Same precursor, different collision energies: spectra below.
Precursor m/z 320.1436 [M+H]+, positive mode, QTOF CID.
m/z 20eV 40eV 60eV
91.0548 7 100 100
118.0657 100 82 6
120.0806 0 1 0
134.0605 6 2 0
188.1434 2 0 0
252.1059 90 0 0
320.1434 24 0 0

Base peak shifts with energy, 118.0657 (C8H8N+) first, then 91.0548 (C7H7+) at the top of the ramp.
Fragment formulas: 252.1059 C13H18NO2S+, 118.0657 C8H8N+, 91.0548 C7H7+
Predicted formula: C16H21N3O2S
Best-matching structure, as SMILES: CC1CC(S(=O)(=O)NCc2ccc(Cn3cccn3)cc2)C1
Proposed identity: 3-methyl-N-({4-[(1H-pyrazol-1-yl)methyl]phenyl}methyl)cyclobutane-1-sulfonamide
